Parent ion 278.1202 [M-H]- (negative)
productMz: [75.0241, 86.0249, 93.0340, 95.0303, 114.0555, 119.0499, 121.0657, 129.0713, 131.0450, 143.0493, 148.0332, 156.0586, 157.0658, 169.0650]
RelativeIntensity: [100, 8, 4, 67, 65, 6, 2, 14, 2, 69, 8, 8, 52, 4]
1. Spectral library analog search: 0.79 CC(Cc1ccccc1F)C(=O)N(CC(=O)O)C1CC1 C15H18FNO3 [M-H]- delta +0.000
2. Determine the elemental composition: C15H18FNO3
3. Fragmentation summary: 143.0493 C10H7O-, 95.0303 C6H4F-, 75.0241 C6H3-
4. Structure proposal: CC(CC(=O)N(CC(=O)O)C1CC1)c1ccccc1F
5. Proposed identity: 2-[N-cyclopropyl-3-(2-fluorophenyl)butanamido]acetic acid
6. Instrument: Bruker timsTOF Pro 2
7. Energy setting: 60 eV
8. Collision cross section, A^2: 166.1
